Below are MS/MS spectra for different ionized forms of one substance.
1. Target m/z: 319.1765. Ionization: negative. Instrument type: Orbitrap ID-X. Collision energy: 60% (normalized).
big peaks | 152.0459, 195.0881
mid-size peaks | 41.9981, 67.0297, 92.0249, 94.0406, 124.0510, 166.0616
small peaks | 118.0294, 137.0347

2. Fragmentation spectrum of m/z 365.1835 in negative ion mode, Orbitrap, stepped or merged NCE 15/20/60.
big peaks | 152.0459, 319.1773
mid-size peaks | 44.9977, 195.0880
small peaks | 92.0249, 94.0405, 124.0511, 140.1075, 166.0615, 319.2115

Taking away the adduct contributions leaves 320.1838 from 319.1765 as [M-H]-; 320.1853 from 365.1835 as [M+HCOO]-.
1. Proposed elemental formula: C16H24N4O3
2. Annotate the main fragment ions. from the [M+HCOO]- precursor, 319.1773 C16H23N4O3-; 195.0880 C8H11N4O2-; 152.0459 C6H6N3O2-; 44.9977 CHO2-
3. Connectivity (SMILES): COC(=O)c1nccc(NCCNC(=O)CC2CCCCC2)n1
